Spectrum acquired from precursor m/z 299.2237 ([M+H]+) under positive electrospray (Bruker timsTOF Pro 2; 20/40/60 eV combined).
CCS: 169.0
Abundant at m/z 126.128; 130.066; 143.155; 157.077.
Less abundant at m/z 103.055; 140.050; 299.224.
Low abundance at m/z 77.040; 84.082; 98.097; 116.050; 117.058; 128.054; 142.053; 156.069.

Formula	C18H26N4
Smiles	C(CC)N1CCC(NCc2c[nH]nc2-c2ccccc2)CC1
